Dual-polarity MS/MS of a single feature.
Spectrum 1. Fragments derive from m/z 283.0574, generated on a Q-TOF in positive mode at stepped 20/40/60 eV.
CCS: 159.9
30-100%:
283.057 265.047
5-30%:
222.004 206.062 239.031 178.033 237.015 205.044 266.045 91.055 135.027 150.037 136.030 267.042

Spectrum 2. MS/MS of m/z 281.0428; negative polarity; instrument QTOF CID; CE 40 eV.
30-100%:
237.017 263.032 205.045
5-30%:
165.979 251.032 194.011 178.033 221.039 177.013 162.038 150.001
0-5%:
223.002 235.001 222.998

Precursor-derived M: 282.0501 from 283.0574 as [M+H]+; 282.0501 from 281.0428 as [M-H]-.
Provide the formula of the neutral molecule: C12H14N2O2S2
Which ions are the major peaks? from the [M-H]- precursor, 263.032 C12H11N2OS2-; 251.032 C11H11N2OS2-; 237.017 C10H9N2OS2-; 205.045 C10H9N2OS-; 177.013 C8H5N2OS-
Molecule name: 5-[(2-hydroxyethyl)sulfanyl]-8-thia-4,6-diazatricyclo[7.4.0.0,2,7]trideca-1(9),2(7),5-trien-3-one
Structure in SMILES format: O=c1[nH]c(SCCO)nc2sc3c(c12)CCCC3
